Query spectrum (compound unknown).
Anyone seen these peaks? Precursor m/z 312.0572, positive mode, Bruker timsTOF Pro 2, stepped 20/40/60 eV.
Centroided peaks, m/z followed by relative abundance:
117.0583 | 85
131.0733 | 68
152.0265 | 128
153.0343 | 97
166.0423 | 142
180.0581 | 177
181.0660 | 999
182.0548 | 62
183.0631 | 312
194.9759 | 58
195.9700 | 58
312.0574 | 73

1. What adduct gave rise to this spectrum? [M+H]+
2. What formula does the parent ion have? C13H15ClN3O2S+
3. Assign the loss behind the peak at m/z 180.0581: C3H4N2O2S
4. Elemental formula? C13H14ClN3O2S
5. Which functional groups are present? aniline nitrogen, sulfonamide, benzene ring, imidazole, aryl chloride
6. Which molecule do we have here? 7-chloro-1-(1H-imidazole-4-sulfonyl)-2,3,4,5-tetrahydro-1H-1-benzazepine
7. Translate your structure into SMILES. O=S(=O)(c1c[nH]cn1)N1CCCCc2cc(Cl)ccc21
